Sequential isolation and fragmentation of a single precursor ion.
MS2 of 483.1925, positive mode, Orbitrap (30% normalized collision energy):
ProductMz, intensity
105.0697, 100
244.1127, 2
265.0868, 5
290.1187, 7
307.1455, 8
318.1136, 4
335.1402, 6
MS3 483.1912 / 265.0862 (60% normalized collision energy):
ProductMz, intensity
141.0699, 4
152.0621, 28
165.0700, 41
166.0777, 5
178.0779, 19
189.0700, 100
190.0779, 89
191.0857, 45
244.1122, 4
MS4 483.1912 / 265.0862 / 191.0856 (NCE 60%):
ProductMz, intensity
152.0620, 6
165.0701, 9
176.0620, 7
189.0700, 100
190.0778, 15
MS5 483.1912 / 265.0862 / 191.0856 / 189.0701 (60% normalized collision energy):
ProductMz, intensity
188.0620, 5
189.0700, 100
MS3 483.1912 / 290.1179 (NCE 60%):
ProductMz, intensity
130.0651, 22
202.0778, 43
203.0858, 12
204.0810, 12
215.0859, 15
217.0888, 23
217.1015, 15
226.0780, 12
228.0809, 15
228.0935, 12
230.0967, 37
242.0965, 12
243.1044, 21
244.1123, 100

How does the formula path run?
C29H27N2O5+, minus C10H11NO3 gives C19H16NO2+
{"adduct": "[M+H]+", "formula": "C29H26N2O5", "smiles": "Cc1noc(-c2ccc(-c3ccc(C4(C(=O)O)CC4)cc3)cc2)c1NC(=O)OC(C)c1ccccc1"}
